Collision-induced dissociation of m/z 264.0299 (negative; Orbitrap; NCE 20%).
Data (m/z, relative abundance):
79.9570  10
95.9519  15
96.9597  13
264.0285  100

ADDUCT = [M-H]-
NEUTRAL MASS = 265.0369
CANDIDATE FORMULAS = C7H11N3O6S (+1.2 ppm), C6H13ClFNO7 (+2.7 ppm), C10H7F4NO3 (+3.7 ppm), C16H8FNS (+3.9 ppm); 20 CHNOPSFCl formulas within 5 ppm
FORMULA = C7H11N3O6S
FRAGMENTS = 96.9597 HO4S-, 95.9519 O4S-, 79.9570 O3S-
DIAGNOSTIC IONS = 96.9597 = hydrogen sulfate, 79.9570 = SO3 radical anion
CLASS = Carboxylic acids and derivatives / Amino acids, peptides, and analogues
GROUPS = amide, urea, piperidine
NAME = Avibactam
SMILES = NC(=O)C1CCC2CN1C(=O)N2OS(=O)(=O)O
